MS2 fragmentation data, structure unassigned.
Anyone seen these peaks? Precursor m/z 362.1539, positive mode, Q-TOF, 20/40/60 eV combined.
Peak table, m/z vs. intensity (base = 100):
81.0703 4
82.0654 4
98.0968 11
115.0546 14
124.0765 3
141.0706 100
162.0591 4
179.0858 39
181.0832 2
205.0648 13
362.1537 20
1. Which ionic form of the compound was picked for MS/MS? [M+H]+
2. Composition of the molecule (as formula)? C18H23N3O3S
3. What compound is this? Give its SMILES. NS(=O)(=O)CC1CCN(C(=O)NCc2ccc3ccccc3c2)CC1
